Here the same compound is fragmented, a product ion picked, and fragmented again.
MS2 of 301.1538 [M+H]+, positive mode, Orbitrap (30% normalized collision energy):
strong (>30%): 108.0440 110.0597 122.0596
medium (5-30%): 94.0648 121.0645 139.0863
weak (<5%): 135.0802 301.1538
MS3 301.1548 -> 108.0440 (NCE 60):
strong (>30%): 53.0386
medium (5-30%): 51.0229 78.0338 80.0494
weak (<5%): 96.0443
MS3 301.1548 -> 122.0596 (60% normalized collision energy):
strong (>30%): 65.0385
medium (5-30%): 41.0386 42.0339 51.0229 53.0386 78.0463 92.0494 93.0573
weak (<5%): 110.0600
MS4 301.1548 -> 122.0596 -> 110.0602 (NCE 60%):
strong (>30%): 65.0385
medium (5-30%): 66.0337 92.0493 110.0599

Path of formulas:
C17H21N2O3+ -(C11H15NO2)-> C6H6NO+
C17H21N2O3+ -(C10H13NO2)-> C7H8NO+ -(C)-> C6H8NO+
Identify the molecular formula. C17H20N2O3. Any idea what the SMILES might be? COc1ccc(CCC(=O)NCc2cccnc2OC)cc1.
